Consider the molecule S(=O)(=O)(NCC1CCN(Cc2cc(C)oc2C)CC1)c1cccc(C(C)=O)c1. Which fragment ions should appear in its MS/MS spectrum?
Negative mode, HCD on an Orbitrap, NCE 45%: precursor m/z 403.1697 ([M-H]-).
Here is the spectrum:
63.9617(20) [O2S-]
64.9695(46) [HO2S-]
119.0492(21) [C8H7O-]
134.0600(29) [C8H8NO-]
183.0107(100) [C8H7O3S-]
231.1485(24)
295.1101(28)
403.1675(26) [C21H27N2O4S-]
